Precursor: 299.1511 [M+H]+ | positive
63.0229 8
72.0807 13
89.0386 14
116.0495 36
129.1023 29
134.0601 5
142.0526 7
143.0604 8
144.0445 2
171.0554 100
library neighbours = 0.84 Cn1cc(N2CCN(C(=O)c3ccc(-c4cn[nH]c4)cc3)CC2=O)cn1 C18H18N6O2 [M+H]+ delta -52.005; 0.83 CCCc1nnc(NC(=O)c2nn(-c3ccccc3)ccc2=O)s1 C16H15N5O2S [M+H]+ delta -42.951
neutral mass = 298.1430
formula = C16H18N4O2
class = Carboxylic acids and derivatives / Amino acids, peptides, and analogues
smiles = C1CCCN1C(=O)CNC(=O)Nc1ccc2cnccc2c1
instrument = Orbitrap ID-X, MSn scans merged into one pseudo-MS2
collision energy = stepped or merged NCE 15/20/40/60
